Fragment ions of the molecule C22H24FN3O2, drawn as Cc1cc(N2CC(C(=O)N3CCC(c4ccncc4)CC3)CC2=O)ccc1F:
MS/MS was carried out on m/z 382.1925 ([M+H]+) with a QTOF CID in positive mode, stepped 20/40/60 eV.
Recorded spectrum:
	109.046 (7) <C7H6F+>
	110.053 (5) <C7H7F+>
	111.061 (2) <C7H8F+>
	120.082 (4)
	138.072 (85) <C8H9FN+>
	146.097 (3)
	163.124 (4)
	217.135 (36)
	245.130 (31) <C14H17N2O2+>
	382.194 (100) <C22H25FN3O2+>
